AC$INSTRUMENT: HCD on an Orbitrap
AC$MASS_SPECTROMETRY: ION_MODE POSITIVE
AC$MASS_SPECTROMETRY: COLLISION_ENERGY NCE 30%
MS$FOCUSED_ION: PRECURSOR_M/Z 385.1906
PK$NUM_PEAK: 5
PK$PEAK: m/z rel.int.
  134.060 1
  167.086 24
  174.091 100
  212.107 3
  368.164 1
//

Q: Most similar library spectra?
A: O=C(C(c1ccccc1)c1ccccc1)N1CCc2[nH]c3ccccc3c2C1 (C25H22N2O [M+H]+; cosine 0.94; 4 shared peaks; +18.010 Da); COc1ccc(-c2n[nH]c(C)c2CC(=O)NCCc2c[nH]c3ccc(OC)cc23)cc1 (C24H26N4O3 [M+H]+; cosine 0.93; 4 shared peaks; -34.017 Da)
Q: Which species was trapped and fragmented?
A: [M+H]+
Q: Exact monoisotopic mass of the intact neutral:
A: 384.1838
Q: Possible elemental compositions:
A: C15H22F2N8O2 (-0.1 ppm), C20H25ClN6 (+1.0 ppm), C25H24N2O2 (-1.2 ppm), C12H29ClN8O2S (+2.7 ppm), C14H26F2N4O6 (+3.3 ppm); 42 CHNOPSFCl formulas within 5 ppm
Q: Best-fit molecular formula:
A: C25H24N2O2
Q: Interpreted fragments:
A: 174.091 C11H12NO+; 167.086 C13H11+
Q: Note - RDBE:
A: 15
Q: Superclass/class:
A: Diphenylmethanes
Q: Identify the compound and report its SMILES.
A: COc1ccc2[nH]cc(CCNC(=O)C(c3ccccc3)c3ccccc3)c2c1
Q: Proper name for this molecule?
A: N-[2-(5-methoxy-1H-indol-3-yl)ethyl]-2,2-diphenylacetamide
